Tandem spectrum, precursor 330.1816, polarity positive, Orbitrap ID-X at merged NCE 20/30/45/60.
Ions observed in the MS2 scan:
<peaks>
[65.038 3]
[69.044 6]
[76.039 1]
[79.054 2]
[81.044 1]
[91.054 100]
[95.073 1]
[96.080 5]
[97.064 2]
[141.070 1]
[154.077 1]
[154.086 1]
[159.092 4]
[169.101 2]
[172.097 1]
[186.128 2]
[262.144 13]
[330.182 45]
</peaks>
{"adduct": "[M+H]+", "fragments": "262.144 C15H20NO3+; 91.054 C7H7+; 69.044 C3H5N2+", "formula": "C18H23N3O3", "groups": "amide; alcohol; benzene ring; imidazole", "smiles": "O=C(COCc1ccccc1)NC1CC(Cn2ccnc2)CC1O"}
